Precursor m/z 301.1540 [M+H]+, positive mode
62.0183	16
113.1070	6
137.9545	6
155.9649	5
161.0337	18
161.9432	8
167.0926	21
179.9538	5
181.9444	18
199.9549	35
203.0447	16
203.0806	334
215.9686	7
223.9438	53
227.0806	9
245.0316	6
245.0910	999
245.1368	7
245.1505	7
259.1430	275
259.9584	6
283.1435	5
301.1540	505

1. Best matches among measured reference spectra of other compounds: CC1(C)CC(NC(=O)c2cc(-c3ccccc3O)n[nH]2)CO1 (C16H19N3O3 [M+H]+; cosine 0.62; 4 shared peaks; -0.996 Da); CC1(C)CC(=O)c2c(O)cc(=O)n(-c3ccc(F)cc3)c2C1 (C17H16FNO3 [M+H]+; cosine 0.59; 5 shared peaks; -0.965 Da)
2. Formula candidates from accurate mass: C12H21ClN6O (+0.6 ppm), C17H20N2O3 (-2.2 ppm), C10H17FN8O2 (+2.9 ppm), C10H25FN4OS2 (+4.5 ppm); 15 CHNOPSFCl formulas within 5 ppm
3. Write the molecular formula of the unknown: C12H21ClN6O
4. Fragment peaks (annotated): 259.1430 C10H20ClN6+, 245.0910 C8H14ClN6O+, 203.0806 C6H12ClN6+
5. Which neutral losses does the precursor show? C2H2O (ketene) to 259.1430, C4H8 (butene) to 245.0910
6. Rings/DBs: 5
7. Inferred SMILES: n1c(NC(C)C)nc(Cl)nc1N(CCCC)NC(C)=O
8. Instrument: Orbitrap ID-X
9. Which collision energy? NCE 20
